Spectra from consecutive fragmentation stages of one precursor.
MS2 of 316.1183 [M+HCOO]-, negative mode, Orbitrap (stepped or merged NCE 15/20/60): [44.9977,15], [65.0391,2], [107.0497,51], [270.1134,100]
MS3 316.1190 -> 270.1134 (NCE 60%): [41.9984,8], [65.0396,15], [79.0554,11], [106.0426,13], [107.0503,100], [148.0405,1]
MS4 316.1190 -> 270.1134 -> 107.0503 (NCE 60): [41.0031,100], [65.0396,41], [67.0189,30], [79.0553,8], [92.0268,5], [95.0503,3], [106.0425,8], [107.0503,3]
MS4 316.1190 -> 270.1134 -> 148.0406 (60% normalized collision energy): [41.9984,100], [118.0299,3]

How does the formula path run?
C17H18NO5- -(CH2O2)-> C16H16NO3- -(C9H9NO2)-> C7H7O-
C17H18NO5- -(CH2O2)-> C16H16NO3- -(C8H10O)-> C8H6NO2-
- State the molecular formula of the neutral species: C16H17NO3
- Propose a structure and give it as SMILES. COc1cccc(CNC(=O)Cc2cccc(O)c2)c1
